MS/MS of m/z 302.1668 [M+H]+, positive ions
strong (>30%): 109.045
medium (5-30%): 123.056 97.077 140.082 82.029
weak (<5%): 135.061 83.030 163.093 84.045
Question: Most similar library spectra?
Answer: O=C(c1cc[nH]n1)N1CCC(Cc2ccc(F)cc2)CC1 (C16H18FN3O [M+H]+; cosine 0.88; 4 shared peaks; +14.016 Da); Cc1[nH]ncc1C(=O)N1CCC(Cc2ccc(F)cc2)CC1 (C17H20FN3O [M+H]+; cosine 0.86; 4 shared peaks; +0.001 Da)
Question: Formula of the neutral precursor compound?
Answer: C17H20FN3O
Question: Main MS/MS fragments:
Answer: 140.082 C6H10N3O+, 135.061 C9H8F+, 123.056 C6H7N2O+, 109.045 C7H6F+, 97.077 C5H9N2+
Question: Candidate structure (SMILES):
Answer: Cc1c(C(=O)NC(c2ccc(F)cc2)C2CCC2)cnn1C
Question: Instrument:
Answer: Bruker timsTOF Pro 2
Question: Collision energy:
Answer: 40 eV
Question: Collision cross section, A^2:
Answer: 170.6
